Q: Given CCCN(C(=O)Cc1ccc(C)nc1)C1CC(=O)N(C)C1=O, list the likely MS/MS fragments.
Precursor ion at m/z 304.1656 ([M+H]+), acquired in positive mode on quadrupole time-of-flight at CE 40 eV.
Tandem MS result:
# High
134.0610 106.0658
# Mid
193.1349 171.1137 129.0670 112.0402 79.0549 77.0388
